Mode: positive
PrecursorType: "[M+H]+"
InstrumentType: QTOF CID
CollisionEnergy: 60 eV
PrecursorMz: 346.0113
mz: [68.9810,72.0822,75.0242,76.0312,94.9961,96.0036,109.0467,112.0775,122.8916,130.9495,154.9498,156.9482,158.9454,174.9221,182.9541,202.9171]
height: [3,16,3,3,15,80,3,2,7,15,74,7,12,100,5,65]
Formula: C13H16BrNO3S
Smiles: C(CS(=O)(=O)c1cccc(Br)c1)C(=O)NCC(=C)C
Name: 3-(3-bromobenzenesulfonyl)-N-(2-methylprop-2-en-1-yl)propanamide
